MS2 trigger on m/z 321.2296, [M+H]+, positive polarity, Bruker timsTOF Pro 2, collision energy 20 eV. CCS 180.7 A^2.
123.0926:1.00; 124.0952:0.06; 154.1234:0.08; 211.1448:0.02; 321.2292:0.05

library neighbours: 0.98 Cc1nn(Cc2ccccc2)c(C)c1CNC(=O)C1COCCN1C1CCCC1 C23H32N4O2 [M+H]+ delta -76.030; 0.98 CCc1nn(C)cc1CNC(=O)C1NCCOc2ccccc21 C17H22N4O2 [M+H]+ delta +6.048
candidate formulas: C17H28N4O2 (+3.4 ppm), C12H29ClN8 (+6.1 ppm), C16H32O6 (+7.6 ppm); 12 CHNOPSFCl formulas within 10 ppm
formula: C17H28N4O2
fragments: 154.1234 C9H16NO+; 123.0926 C7H11N2+
groups: amide; tertiary amine; morpholine; pyrazole
name: 4-(cyclobutylmethyl)-N-[(1,3,5-trimethyl-1H-pyrazol-4-yl)methyl]morpholine-3-carboxamide
smiles: Cc1nn(C)c(C)c1CNC(=O)C1COCCN1CC1CCC1
